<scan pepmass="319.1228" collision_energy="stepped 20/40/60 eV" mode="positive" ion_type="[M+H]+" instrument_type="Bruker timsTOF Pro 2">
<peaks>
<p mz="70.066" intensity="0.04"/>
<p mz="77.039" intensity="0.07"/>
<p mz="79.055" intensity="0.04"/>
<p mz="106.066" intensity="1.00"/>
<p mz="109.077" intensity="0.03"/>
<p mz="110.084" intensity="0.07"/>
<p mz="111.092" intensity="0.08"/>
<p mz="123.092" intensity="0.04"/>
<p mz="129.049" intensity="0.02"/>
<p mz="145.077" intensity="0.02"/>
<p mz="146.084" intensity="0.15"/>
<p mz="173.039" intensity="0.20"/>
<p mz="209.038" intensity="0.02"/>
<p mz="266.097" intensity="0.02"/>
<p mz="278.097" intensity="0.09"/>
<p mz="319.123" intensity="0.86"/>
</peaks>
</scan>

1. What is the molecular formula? C15H18N4O2S
2. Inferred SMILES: CC(C)c1nc(S(=O)(=O)N(CCC#N)c2ccccc2)c[nH]1
